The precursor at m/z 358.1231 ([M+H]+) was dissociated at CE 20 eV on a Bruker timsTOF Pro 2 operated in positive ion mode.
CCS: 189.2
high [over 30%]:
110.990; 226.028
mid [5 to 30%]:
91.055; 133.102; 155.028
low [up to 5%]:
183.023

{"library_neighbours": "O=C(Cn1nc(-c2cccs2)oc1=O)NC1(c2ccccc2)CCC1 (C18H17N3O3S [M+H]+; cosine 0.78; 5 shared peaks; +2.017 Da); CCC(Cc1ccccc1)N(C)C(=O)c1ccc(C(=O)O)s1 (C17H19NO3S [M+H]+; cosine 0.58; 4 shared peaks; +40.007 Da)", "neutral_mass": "357.1147", "candidate_formulas": "C18H19N3O3S (+3.1 ppm), C14H19N3O8 (-3.9 ppm), C10H15F4N7O3 (-4.0 ppm), C18H22ClF2NS (+8.0 ppm); 86 CHNOPSFCl formulas within 10 ppm", "formula": "C18H19N3O3S", "precursor_ion": "C18H20N3O3S+", "fragments": "226.028 C8H8N3O3S+, 155.028 C6H7N2OS+, 133.102 C10H13+, 91.055 C7H7+", "diagnostic_ions": "91.055 = benzyl/tropylium", "smiles": "CCCC(NC(=O)Cn1nc(-c2cccs2)oc1=O)c1ccccc1"}
